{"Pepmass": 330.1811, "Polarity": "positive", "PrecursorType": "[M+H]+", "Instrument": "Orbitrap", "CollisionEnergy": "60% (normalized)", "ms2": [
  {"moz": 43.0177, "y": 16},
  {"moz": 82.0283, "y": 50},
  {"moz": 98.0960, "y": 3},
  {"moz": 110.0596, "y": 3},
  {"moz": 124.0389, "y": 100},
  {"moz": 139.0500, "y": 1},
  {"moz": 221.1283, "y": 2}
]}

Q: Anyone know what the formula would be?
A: C18H23N3O3
Q: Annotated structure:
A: Cc1cc(OCC2CCCN(C(=O)c3c(C)noc3C)C2)ccn1
